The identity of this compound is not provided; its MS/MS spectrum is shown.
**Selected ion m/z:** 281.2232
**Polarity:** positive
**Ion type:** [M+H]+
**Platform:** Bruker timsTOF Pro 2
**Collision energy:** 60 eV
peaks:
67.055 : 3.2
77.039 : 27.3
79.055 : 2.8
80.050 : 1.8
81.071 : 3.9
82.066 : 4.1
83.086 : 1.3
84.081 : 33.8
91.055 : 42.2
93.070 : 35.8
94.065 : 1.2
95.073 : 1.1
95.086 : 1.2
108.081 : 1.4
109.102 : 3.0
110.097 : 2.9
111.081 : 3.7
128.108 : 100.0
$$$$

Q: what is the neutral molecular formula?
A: C16H28N2O2
Q: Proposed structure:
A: C1CCCC(C(=O)N2C3CCC2CC(O)C3)C(N)CC1
Q: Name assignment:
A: 8-(2-aminocyclooctanecarbonyl)-8-azabicyclo[3.2.1]octan-3-ol
